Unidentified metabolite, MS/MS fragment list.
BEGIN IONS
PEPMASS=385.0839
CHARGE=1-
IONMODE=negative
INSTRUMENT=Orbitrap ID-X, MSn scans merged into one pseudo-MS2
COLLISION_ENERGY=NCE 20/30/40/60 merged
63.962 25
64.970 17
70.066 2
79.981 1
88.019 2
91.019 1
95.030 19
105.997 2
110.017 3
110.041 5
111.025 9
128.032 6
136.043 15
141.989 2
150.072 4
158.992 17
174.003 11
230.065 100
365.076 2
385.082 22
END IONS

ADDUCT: [M-H]-
NEUTRAL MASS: 386.0912
PRECURSOR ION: C17H16F3N2O3S-
FRAGMENTS: 158.992 C6H4FO2S-; 136.043 C4H10NO2S-; 95.030 C6H4F-; 64.970 HO2S-; 63.962 O2S-
FORMULA: C17H17F3N2O3S
RDBE: 9
GROUPS: amide; sulfonamide; benzene ring; aryl fluoride
SMILES: CCC(C)NS(=O)(=O)c1ccc(F)c(C(=O)Nc2ccc(F)c(F)c2)c1
